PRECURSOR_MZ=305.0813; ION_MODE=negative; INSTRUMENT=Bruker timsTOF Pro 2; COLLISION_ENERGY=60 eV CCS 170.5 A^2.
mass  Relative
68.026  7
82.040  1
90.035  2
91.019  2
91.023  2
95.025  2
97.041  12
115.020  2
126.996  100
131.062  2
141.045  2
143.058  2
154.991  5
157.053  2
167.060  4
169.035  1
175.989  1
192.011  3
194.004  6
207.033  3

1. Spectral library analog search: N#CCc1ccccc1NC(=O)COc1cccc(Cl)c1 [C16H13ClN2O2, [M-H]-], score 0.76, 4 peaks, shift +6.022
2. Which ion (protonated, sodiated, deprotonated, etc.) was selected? [M-H]-
3. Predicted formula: C14H15ClN4O2
4. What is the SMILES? O=C(Cn1ccnn1)NC1CCCOc2c(Cl)cccc21
5. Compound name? N-(9-chloro-2,3,4,5-tetrahydro-1-benzoxepin-5-yl)-2-(1H-1,2,3-triazol-1-yl)acetamide
